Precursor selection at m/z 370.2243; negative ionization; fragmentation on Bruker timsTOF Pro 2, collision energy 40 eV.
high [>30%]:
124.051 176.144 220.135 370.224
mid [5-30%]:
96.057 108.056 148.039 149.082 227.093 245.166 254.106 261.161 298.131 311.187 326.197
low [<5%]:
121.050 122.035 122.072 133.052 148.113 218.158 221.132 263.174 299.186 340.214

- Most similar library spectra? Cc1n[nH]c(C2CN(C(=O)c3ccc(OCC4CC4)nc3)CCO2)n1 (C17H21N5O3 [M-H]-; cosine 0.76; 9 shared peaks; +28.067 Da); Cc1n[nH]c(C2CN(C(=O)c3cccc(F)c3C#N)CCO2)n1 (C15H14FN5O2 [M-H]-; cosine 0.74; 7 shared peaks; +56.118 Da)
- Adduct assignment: [M-H]-
- Formula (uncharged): C20H29N5O2
- Deduced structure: CCCCN(CC)c1ccc(C(=O)N2CCOC(c3nc(C)n[nH]3)C2)cc1
- Name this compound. N-butyl-N-ethyl-4-[2-(3-methyl-1H-1,2,4-triazol-5-yl)morpholine-4-carbonyl]aniline
